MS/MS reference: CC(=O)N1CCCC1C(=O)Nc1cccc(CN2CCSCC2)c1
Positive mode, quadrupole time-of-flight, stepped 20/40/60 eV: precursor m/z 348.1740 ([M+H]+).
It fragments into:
5 to 30%: 140.071 [C7H10NO2+] 203.118 [C12H15N2O+] 245.129 [C14H17N2O2+]. over 30%: 70.066 [C4H8N+] 112.076 [C6H10NO+] 175.124 [C11H15N2+] 186.092 [C12H12NO+] 348.175 [C18H26N3O2S+].
